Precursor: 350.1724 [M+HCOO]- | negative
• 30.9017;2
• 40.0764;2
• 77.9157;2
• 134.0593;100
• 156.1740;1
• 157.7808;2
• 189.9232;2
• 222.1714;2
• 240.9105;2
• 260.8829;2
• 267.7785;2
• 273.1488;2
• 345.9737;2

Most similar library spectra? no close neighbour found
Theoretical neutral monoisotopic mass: 305.1739
Formulas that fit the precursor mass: C16H23N3O3 (+0.8 ppm), C14H25F2N3S (+1.5 ppm), C11H23F4N3O2 (+5.1 ppm), C14H22F3N3O (+8.8 ppm), C12H19N9O (+9.6 ppm); 15 CHNOPSFCl formulas within 10 ppm
Write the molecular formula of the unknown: C16H23N3O3
Write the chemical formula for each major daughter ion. 134.0593 C8H8NO-
Which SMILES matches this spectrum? CC1CN(C(=O)NCCc2cccc(C(N)=O)c2)CCCO1
Instrument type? Bruker timsTOF Pro 2
CE: 60 eV
Collision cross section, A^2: 189.3
